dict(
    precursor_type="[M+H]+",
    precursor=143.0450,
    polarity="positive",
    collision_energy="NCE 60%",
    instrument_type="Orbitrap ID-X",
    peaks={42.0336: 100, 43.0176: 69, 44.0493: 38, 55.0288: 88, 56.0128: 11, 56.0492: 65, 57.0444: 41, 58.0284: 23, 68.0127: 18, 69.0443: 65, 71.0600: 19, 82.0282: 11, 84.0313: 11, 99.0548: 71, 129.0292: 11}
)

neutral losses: CO2 (carbon dioxide) to 99.0548
formula: C5H6N2O3
smiles: Cn1c(C(=O)O)c[nH]c1=O
